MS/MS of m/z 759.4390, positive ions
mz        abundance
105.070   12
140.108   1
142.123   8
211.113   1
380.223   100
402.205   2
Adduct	[2M+H]+
Neutral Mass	379.2147
Formula	C24H29NO3
Precursor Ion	C48H59N2O6+
Smiles	c1c(C)cccc1COc1cccc(CC(=O)N2CCC3(CCCOC3)C2)c1
Name	2-{3-[(3-methylphenyl)methoxy]phenyl}-1-{7-oxa-2-azaspiro[4.5]decan-2-yl}ethan-1-one
Instrument	Bruker timsTOF Pro 2
Collision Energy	stepped 20/40/60 eV
Ccs	274.1
